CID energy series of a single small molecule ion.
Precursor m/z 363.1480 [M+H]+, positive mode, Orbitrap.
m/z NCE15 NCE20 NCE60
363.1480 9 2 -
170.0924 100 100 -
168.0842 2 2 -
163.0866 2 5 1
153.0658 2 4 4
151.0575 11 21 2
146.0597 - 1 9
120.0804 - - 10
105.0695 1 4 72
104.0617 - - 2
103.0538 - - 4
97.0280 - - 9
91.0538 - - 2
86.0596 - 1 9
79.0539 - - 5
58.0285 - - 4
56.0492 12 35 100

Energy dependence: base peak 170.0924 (C7H12N3O2+) at low CE -> 56.0492 (C3H6N+) at high CE.
Formula	C17H22N4O3S
Smiles	CSCc1cccc(CNC(=O)NC2CCOC2c2nc(C)no2)c1
